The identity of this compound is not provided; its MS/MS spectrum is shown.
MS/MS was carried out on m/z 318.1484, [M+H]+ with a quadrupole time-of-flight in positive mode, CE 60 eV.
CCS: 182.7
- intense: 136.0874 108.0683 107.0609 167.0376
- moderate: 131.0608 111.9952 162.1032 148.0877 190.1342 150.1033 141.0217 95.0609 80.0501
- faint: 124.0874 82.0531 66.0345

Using [M+H]+, the arithmetic 318.1484 - 1.0073 gives 317.1411 Da for M.
Neutral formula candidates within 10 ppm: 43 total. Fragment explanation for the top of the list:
C11H17F2N7O2 -0.2 ppm, 100%
C13H23N3O4S +0.6 ppm, 95%
C16H20ClN5 +1.3 ppm, 100%
C12H21FN5O2P -1.8 ppm, 100%
Parsimony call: C16H20ClN5 (+1.3 ppm, RDBE 9) beats C11H17F2N7O2, which covers the fragments equally but needs more heteroatom kinds.
Fragment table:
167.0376 C8H8ClN2+, loss of C8H13N3
162.1032 C9H12N3+, loss of C7H9ClN2
136.0874 C7H10N3+, loss of C9H11ClN2
131.0608 C8H7N2+, loss of C8H14ClN3
111.9952 C5H3ClN+, loss of C11H18N4
108.0683 C6H8N2+, loss of C10H13ClN3
107.0609 C6H7N2+, loss of C10H14ClN3
Identified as 3-chloro-N-[1-(2,6-dimethylpyrimidin-4-yl)piperidin-4-yl]pyridin-2-amine (C16H20ClN5); SMILES: Cc1cc(N2CCC(Nc3ncccc3Cl)CC2)nc(C)n1
